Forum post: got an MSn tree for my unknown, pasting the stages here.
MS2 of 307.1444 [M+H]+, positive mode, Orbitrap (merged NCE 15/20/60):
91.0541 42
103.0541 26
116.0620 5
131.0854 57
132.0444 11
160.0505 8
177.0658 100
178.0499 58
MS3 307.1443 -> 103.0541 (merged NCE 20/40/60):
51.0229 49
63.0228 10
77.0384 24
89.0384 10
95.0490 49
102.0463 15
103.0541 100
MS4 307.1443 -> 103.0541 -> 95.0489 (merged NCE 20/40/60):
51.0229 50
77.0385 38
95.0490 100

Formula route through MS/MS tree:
C19H19N2O2+ -(C11H12N2O2)-> C8H7+
1. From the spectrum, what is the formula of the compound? C19H18N2O2
2. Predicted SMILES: Cc1nc2c(C(=O)NC3(c4ccccc4)CCC3)cccc2o1
